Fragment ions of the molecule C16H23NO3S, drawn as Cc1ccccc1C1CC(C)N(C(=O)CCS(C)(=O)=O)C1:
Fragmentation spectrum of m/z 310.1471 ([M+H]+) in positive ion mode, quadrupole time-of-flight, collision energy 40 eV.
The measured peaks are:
159.117 [100.0] | 105.070 [68.9] | 230.155 [63.3] | 176.144 [48.4] | 134.097 [46.7] | 131.086 [41.7] | 144.094 [33.9] | 117.070 [29.0] | 174.128 [24.8] | 73.029 [20.2] | 135.012 [13.8] | 135.081 [12.4] | 98.060 [11.4] | 119.086 [10.9] | 129.070 [10.8] | 84.081 [10.4]
Collision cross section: 176.4
